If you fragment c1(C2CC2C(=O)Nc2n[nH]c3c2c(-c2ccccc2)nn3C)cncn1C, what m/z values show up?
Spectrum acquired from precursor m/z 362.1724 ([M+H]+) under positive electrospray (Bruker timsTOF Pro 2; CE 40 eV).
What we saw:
+++ [> 30 %] | 107.061, 121.076, 122.084
++ [5–30 %] | 80.050, 81.045, 81.058, 94.066, 95.074, 148.087, 164.082, 166.098
+ [≤ 5 %] | 94.053, 95.060, 96.069, 149.072, 197.083
